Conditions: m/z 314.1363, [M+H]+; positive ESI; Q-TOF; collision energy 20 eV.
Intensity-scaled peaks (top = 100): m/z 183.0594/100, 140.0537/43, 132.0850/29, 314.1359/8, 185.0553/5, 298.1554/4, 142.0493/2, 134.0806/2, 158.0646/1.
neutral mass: 313.1283
fragments: 183.0594 C8H11N2OS+; 140.0537 C7H10NS+; 132.0850 C6H14NS+
formula: C14H23N3OS2
groups: urea, thioether, thiazole
smiles: CCc1cnc(C(C)NC(=O)N2CCSC(C)(C)C2)s1
